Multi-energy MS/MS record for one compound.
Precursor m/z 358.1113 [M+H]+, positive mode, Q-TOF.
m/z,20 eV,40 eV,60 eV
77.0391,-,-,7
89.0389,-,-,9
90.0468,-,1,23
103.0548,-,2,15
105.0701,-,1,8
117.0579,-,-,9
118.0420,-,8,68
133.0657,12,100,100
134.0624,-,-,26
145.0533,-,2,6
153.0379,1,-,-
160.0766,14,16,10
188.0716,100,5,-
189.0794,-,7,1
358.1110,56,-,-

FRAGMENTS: 188.0716 C11H10NO2+; 160.0766 C10H10NO+; 103.0548 C8H7+; 90.0468 C7H6+
FORMULA: C19H19NO4S
SMILES: COc1ccc(-c2nc(CS(=O)(=O)c3ccc(C)cc3C)co2)cc1
